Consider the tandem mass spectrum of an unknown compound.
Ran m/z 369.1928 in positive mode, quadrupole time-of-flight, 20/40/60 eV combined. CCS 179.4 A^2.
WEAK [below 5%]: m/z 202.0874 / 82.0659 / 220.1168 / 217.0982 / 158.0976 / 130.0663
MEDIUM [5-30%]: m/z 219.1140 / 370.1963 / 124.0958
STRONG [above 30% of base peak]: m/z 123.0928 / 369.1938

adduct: [M+H]+
precursor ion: C20H25N4O3+
formula: C20H24N4O3
smiles: CC(C(=O)N1CCc2c(cccc2N2CCOC2=O)C1)c1c(C)n[nH]c1C
name: 3-{2-[2-(3,5-dimethyl-1H-pyrazol-4-yl)propanoyl]-1,2,3,4-tetrahydroisoquinolin-5-yl}-1,3-oxazolidin-2-one
